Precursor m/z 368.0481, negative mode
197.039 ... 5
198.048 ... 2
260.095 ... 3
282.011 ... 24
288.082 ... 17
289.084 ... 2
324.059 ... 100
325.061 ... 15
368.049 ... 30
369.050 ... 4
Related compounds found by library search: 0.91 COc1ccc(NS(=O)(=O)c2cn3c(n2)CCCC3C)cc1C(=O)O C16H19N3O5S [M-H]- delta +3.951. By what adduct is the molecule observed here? [M-H]-. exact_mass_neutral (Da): 369.0550. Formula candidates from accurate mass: C15H16ClN3O4S (+1.0 ppm), C13H9F6N3O3 (+1.5 ppm), C9H16Cl2F3N5O3 (-7.7 ppm); 152 CHNOPSFCl formulas within 10 ppm. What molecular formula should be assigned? C15H16ClN3O4S. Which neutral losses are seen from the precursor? CO2 (carbon dioxide) to 324.059. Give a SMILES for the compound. CC1CCCc2nc(S(=O)(=O)Nc3ccc(Cl)c(C(=O)O)c3)cn21. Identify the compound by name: 2-chloro-5-{5-methyl-5H,6H,7H,8H-imidazo[1,2-a]pyridine-2-sulfonamido}benzoic acid. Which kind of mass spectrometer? Bruker timsTOF Pro 2. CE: 20 eV. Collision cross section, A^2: 174.1.
